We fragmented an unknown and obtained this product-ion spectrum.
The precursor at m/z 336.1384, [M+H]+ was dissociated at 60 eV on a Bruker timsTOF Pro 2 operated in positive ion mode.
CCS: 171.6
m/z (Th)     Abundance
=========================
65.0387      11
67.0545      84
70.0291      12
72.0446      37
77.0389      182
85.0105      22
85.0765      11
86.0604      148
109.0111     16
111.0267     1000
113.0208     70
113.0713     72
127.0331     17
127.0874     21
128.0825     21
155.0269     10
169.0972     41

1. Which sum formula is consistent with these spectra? C16H21N3O3S
2. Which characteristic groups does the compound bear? amide, morpholine, thiophene
3. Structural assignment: N1(C(=O)C(C)c2ccsc2)CCOC(c2nnc(C(C)C)o2)C1
